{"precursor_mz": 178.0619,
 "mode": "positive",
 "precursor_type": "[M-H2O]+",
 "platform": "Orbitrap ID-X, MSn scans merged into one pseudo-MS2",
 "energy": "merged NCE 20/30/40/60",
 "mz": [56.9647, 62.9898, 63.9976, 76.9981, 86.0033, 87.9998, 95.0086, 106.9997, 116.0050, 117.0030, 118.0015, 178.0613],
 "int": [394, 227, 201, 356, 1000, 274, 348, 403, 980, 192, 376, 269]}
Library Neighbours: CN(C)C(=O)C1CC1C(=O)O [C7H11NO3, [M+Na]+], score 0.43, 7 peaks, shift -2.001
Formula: C10H12O4
Groups: ketone; phenol; methoxy; benzene ring
Smiles: COc1cc(C(C)=O)cc(OC)c1O
Name: Acetosyringone
Reported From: Nicotiana tabacum
